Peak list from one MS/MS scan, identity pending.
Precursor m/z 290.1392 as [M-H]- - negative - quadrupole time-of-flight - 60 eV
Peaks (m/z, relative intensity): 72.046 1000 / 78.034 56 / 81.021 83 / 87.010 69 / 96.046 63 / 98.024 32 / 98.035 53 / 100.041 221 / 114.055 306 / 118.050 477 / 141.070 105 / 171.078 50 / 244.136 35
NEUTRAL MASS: 291.1471
PRECURSOR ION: C16H20NO4-
FRAGMENTS: 141.070 C11H9-; 118.050 C4H8NO3-; 114.055 C5H8NO2-; 100.041 C4H6NO2-; 72.046 C3H6NO-
FORMULA: C16H21NO4
RDBE: 7
GROUPS: carboxylic acid, amide, alcohol, benzene ring
SMILES: CC(O)(CNC(=O)CC1CCc2ccccc2C1)C(=O)O
